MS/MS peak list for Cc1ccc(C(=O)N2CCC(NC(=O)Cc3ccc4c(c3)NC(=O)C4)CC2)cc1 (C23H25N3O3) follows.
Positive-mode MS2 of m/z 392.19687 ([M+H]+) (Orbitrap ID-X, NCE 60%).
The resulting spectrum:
- Large (above 30% of base peak): 119.04894
- Medium (5-30%): 91.05399 / 109.06459 / 119.05965
- Small (below 5%): 65.03838
